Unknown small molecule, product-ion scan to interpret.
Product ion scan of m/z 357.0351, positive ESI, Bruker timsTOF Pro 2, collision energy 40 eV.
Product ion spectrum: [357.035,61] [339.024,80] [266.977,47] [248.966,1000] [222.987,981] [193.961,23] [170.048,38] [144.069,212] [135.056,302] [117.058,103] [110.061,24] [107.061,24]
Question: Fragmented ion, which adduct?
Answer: [M+H]+
Question: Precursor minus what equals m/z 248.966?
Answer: C6H8N2
Question: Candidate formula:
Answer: C16H13BrN4O
Question: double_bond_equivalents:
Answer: 12
Question: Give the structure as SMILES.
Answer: Cc1ccncc1NC(=O)c1cn(-c2ccc(Br)cc2)cn1
